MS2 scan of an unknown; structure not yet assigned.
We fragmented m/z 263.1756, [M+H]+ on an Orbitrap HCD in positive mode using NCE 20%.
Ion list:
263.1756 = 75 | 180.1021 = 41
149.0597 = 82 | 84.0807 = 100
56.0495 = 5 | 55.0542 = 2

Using [M+H]+, the arithmetic 263.1756 - 1.0073 gives 262.1683 Da for M.
A 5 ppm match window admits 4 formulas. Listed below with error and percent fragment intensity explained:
C15H22N2O2 +0.7 ppm, 100%
C8H22N8S -1.9 ppm, 64%
C12H23FN2O3 -3.6 ppm, 47%
C10H23ClN6 +4.0 ppm, 47%
Formula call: C15H22N2O2 | +0.7 ppm | RDBE 6
Product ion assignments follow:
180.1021 C10H14NO2+, loss of C5H9N
149.0597 C9H9O2+, loss of C6H14N2
84.0807 C5H10N+, loss of C10H13NO2; tetrahydropyridinium (piperidine type)
56.0495 C3H6N+, loss of C12H17NO2
Here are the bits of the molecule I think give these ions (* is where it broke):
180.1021 *N(C)C(=O)c1ccc(C)c(OC)c1
149.0597 *C(=O)c1ccc(C)c(OC)c1
84.0807 *C1CCNCC1
Correct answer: COc1cc(C(=O)N(C)C2CCNCC2)ccc1C with formula C15H22N2O2
